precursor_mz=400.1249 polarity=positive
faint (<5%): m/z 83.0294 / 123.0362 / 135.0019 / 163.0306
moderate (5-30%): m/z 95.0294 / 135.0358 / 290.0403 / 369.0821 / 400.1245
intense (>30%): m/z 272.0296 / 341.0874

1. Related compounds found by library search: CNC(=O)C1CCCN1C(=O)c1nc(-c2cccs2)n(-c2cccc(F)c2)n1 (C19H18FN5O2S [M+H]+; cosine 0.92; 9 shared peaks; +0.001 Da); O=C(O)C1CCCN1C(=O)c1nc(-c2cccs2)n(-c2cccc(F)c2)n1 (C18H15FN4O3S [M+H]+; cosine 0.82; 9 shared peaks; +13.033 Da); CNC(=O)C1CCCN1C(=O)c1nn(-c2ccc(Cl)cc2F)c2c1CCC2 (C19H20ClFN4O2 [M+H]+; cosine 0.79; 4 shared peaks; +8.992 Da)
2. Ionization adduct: [M+H]+
3. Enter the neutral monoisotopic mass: 399.1165
4. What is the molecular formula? C19H18FN5O2S
5. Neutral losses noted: CH5N (methylamine) to 369.0821
6. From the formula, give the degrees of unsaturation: 13
7. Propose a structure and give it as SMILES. CNC(=O)C1CCCN1C(=O)c1nc(-c2cccs2)n(-c2ccc(F)cc2)n1
8. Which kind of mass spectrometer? Bruker timsTOF Pro 2
9. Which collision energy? 20/40/60 eV combined
10. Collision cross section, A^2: 193.4
